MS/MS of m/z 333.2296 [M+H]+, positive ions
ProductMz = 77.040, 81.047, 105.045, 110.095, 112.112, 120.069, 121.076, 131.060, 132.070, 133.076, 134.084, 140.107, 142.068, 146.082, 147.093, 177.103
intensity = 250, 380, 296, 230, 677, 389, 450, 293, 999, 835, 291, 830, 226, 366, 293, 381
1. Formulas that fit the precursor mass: C15H29FN4O3 (-0.1 ppm), C18H28N4O2 (+3.3 ppm), C15H32N4O2S (-6.8 ppm), C23H28N2 (-8.8 ppm); 14 CHNOPSFCl formulas within 10 ppm
2. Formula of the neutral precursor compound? C18H28N4O2
3. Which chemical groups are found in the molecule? amide, tertiary amine, pyridine, piperidine, morpholine
4. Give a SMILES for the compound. CC1CC(C(=O)NCc2ccnc(N3CCOCC3)c2)CCN1C
5. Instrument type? Bruker timsTOF Pro 2
6. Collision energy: 60 eV
7. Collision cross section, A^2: 189.7
